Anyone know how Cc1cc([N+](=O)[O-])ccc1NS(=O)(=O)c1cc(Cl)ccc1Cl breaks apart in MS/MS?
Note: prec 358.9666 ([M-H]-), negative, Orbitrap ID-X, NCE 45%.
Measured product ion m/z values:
45.993:5 77.965:14 144.961:100 150.043:26 151.051:38 160.956:8 208.923:26 223.051:5 259.027:8 295.003:18 322.989:4 358.965:13
